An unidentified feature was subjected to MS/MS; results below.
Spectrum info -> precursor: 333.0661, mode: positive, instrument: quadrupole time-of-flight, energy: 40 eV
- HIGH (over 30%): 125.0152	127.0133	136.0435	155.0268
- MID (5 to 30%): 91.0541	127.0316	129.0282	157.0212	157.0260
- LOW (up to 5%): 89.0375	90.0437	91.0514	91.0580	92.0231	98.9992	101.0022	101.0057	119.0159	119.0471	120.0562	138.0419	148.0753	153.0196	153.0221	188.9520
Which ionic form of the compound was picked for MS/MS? [M+H]+. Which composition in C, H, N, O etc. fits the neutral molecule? C13H17ClN2O4S. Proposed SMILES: COc1ccc(Cl)cc1CNC(=O)NC1CCS(=O)(=O)C1.
